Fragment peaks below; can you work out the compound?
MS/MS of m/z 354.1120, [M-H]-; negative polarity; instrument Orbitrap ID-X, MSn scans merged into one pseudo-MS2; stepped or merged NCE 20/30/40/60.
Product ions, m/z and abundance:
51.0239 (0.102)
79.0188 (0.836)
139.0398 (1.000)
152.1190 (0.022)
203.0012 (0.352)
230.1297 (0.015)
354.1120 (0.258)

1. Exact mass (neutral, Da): 355.1202
2. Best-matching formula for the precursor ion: C15H20N3O5S-
3. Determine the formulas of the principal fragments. 203.0012 C7H7O5S-, 139.0398 C7H7O3-, 79.0188 C5H3O-, 51.0239 C4H3-
4. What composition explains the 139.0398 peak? C7H7O3-
5. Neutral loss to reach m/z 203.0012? C8H13N3
6. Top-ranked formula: C15H21N3O5S
7. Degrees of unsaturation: 7
8. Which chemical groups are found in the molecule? ester; methoxy; sulfonamide; furan; pyrazole
9. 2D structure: CC(CCC)c1cc(NS(=O)(=O)c2cc(C(=O)OC)oc2C)n[nH]1
